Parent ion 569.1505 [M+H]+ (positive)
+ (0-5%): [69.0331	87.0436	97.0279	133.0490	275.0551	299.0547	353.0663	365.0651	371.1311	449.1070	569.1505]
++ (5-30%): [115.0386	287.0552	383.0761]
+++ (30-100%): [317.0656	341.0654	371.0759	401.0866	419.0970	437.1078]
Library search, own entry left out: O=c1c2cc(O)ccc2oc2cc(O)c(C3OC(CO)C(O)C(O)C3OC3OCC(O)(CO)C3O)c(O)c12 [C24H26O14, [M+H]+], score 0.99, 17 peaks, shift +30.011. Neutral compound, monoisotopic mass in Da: 568.1428. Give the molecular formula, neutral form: C25H28O15. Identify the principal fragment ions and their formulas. 437.1078 C20H21O11+, 419.0970 C20H19O10+, 317.0656 C16H13O7+. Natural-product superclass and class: Shikimates and Phenylpropanoids; Xanthones. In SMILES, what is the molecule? COc1cc2c(=O)c3c(O)c(C4OC(CO)C(O)C(O)C4OC4OCC(O)(CO)C4O)c(O)cc3oc2cc1O. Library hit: Polygalaxanthone XI. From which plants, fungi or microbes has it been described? Polygala tenuifolia. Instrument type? Orbitrap ID-X. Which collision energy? 20% (normalized).
